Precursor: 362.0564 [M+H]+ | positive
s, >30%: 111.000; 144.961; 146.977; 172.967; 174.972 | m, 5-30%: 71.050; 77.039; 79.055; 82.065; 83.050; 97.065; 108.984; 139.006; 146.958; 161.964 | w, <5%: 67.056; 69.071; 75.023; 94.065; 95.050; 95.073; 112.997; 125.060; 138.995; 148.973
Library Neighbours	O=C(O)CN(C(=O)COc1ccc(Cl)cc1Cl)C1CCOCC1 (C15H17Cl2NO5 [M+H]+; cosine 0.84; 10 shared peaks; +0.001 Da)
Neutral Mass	361.0484
Candidate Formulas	C14H17ClFN3OS2 (+1.6 ppm), C15H17Cl2NO5 (+2.1 ppm), C12H13FN3O7P (+4.5 ppm), C10H13F2NO11 (+9.6 ppm), C13H16ClF4NO2S (-9.7 ppm); 131 CHNOPSFCl formulas within 10 ppm
Formula	C15H17Cl2NO5
Precursor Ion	C15H18Cl2NO5+
Groups	carboxylic acid, amide, benzene ring, aryl chloride
Smiles	O=C(O)CC1(NC(=O)COc2ccc(Cl)cc2Cl)CCOCC1
Instrument	Bruker timsTOF Pro 2
Collision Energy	60 eV
Ccs	179.6
